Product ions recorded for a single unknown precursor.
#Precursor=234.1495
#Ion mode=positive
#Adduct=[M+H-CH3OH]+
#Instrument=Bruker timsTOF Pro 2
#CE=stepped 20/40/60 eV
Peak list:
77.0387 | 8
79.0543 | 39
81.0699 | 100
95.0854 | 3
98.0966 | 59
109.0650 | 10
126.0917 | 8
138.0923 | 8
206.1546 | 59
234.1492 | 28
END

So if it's [M+H-CH3OH]+, the molecule itself is 234.1495 + 31.0189 = 265.1684 Da.
8 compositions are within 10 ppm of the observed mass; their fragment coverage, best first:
C15H23NO3 +2.4 ppm, 97%
C9H24N5O2P +6.3 ppm, 77%
C8H20FN7O2 +8.2 ppm, 74%
Consensus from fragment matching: C15H23NO3 (+2.4 ppm error, RDBE 5).
What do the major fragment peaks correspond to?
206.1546 C13H20NO+, loss of carbon monoxide (CO)
138.0923 C8H12NO+, loss of C6H8O
109.0650 C7H9O+, loss of C7H11NO
98.0966 C6H12N+, loss of C8H8O2
81.0699 C6H9+, loss of C8H11NO2
79.0543 C6H7+, loss of C8H13NO2
77.0387 C6H5+, loss of C8H15NO2
Substructures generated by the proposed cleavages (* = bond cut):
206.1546 *C1(CNC(=O)C2CC=CCC2)CCCC1
138.0923 *CNC(=O)C1CC=CCC1
109.0650 *C(=O)C1CC=CCC1
98.0966 *NCC1(*)CCCC1
Pretty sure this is COC(=O)C1(CNC(=O)C2CC=CCC2)CCCC1 - formula checks out as C15H23NO3.
